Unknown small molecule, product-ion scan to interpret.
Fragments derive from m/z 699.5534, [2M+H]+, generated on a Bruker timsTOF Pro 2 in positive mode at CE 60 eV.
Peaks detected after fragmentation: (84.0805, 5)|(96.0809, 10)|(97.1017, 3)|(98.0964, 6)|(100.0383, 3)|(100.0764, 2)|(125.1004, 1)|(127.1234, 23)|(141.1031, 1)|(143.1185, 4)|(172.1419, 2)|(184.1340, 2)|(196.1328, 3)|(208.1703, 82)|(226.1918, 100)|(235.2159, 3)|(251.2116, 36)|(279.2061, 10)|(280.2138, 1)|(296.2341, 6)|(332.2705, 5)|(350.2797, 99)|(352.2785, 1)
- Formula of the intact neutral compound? C20H35N3O2
- Identify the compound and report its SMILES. CC1CN(C(=O)CC2CCCCC2)CC1CNCC(=O)NCC1CC1
- What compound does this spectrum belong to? rac-2-({[(3R,4S)-1-(2-cyclohexylacetyl)-4-methylpyrrolidin-3-yl]methyl}amino)-N-(cyclopropylmethyl)acetamide
